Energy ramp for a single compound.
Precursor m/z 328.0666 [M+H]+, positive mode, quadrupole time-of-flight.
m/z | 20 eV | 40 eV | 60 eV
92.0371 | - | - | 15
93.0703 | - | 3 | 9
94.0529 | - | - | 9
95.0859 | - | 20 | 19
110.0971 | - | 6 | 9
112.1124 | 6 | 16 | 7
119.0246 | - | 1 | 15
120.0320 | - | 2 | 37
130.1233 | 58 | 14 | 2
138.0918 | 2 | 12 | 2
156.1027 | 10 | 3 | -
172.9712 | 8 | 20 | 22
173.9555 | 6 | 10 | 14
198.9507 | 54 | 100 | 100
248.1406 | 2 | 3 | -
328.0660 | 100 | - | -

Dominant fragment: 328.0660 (C13H19BrN3O2+) at low energy, 198.9507 (C6H4BrN2O+) at high energy.
- Which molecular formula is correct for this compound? C13H18BrN3O2
- SMILES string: O=C(Nc1ccncc1Br)N1CCCC(CO)CC1
